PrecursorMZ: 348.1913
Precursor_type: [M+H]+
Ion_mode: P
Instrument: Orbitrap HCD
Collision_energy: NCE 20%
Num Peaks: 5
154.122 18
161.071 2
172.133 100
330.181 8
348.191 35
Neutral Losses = H2O (water) to 330.181
Formula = C18H25N3O4
Rdbe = 8
Smiles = COCC1(O)CCN(C(C)C(=O)N2CC(=O)Nc3ccccc32)CC1
